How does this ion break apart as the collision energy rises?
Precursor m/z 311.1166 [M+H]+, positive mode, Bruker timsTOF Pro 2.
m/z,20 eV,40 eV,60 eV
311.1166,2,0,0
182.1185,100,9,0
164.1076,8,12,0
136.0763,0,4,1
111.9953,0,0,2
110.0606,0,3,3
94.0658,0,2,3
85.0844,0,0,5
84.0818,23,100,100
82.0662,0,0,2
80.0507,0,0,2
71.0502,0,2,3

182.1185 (C10H16NO2+) dominates at low energy and 84.0818 (C5H10N+) at high energy.
fragments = 182.1185 C10H16NO2+; 164.1076 C10H14NO+; 84.0818 C5H10N+
formula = C15H19ClN2O3
smiles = O=C(N1CCCC(Oc2ccc(Cl)cn2)C1)C1(O)CCC1
